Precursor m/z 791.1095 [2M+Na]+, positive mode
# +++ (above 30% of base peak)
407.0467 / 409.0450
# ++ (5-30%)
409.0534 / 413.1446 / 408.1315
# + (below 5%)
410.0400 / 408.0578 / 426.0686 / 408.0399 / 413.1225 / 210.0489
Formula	C18H17BrN4O
Rdbe	12
Smiles	Cc1ccc(Br)c(C(=O)Nc2ccc(-n3nc(C)cc3C)nc2)c1
Name	2-bromo-N-[6-(3,5-dimethyl-1H-pyrazol-1-yl)pyridin-3-yl]-5-methylbenzamide
Instrument	Bruker timsTOF Pro 2
Collision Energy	20 eV
Ccs	267.2
